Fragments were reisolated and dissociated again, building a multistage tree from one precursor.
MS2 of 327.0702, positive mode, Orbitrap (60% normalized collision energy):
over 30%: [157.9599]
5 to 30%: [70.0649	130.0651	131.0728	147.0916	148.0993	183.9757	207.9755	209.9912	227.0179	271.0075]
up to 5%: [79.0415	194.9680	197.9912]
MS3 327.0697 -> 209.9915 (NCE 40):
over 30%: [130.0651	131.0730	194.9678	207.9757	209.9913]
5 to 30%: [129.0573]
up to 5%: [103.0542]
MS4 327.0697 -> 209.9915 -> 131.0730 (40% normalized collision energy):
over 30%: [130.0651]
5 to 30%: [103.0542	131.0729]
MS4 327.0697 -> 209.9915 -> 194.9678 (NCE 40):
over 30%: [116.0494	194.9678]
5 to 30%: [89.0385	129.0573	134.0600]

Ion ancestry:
C14H20BrN2O2+ -(C5H11NO2)-> C9H9BrN+ -(Br)-> C9H9N+
C14H20BrN2O2+ -(C5H11NO2)-> C9H9BrN+ -(CH3)-> C8H6BrN+
- How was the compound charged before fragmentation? [M+H]+
- Formula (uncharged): C14H19BrN2O2
- SMILES: CC(C)(C)OC(=O)N1CCCC1c1cncc(Br)c1
- Name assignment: (R)-tert-butyl 2-(5-bromopyridin-3-yl)pyrrolidine-1-carboxylate
